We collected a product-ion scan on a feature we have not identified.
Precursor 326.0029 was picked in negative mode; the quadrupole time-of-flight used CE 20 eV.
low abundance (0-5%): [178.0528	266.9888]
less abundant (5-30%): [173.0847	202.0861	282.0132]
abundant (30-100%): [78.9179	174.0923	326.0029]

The [M-H]- assignment implies a neutral mass of 326.0029 + 1.0073 = 327.0102 Da.
The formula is C13H14BrNO4 (-1.4 ppm, RDBE 7).
Peak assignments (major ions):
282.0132 C12H13BrNO2-, loss of carbon dioxide (CO2)
202.0861 C12H12NO2-, loss of CHBrO2
174.0923 C11H12NO-, loss of C2HBrO3
173.0847 C11H11NO-, loss of C2H2BrO3
78.9179 Br-, loss of C13H13NO4; bromide
Fragment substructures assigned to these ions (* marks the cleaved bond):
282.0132 *C1(C(=O)NCc2ccc(OC)c(Br)c2)CC1
202.0861 *c1cc(CNC(=O)C2(*)CC2)ccc1OC
In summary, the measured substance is COc1ccc(CNC(=O)C2(C(=O)O)CC2)cc1Br, of composition C13H14BrNO4.
